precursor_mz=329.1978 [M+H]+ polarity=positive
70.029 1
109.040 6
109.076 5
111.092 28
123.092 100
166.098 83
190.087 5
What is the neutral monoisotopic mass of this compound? 328.1899
Elemental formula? C18H24N4O2
Determine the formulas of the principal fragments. 166.098 C8H12N3O+; 123.092 C7H11N2+; 111.092 C6H11N2+; 109.076 C6H9N2+; 109.040 C5H5N2O+
How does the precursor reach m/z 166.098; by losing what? C10H13NO
How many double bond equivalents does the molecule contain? 9
Candidate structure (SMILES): Cc1nn(C)c(C)c1CNC(=O)N1CCOC(c2ccccc2)C1
Substance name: 2-phenyl-N-[(1,3,5-trimethyl-1H-pyrazol-4-yl)methyl]morpholine-4-carboxamide
Instrument: Bruker timsTOF Pro 2
Energy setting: 40 eV
Collision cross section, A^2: 186.1
